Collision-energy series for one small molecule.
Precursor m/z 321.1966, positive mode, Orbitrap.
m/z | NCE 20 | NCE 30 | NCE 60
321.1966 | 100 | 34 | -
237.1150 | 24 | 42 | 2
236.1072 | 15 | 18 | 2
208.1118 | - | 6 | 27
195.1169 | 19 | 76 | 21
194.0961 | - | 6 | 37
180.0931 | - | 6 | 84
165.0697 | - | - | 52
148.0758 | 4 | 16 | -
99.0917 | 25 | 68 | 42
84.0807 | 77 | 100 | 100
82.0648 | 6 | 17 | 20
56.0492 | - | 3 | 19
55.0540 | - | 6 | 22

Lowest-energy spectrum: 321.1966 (C21H25N2O+) on top. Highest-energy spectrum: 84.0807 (C5H10N+) on top.
Question: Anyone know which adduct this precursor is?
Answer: [M+H-H2O]+
Question: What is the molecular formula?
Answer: C21H26N2O2
Question: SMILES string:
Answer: Cc1cccc(C(O)(C(=O)NN2CCCCC2)c2cccc(C)c2)c1
